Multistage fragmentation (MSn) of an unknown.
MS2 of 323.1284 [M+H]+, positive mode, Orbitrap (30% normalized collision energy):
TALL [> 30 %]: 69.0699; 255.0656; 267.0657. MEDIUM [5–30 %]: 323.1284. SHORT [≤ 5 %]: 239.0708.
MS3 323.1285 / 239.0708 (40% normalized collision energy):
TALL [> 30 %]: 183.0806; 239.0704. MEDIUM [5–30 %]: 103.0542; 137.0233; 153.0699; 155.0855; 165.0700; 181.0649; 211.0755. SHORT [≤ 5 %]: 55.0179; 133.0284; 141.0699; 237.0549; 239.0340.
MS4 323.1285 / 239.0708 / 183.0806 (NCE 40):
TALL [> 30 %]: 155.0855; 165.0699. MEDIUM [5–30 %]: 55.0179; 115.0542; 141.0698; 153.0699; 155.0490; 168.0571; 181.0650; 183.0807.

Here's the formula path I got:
C20H19O4+, minus C5H8O gives C15H11O3+, minus C2O2 gives C13H11O+
Empirical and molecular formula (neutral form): C20H18O4
Natural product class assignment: Shikimates and Phenylpropanoids / Isoflavonoids
Tentative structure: CC(C)=CCc1cc(-c2coc3cc(O)ccc3c2=O)ccc1O
Any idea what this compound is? Neobavaisoflavone
Characteristic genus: Cullen
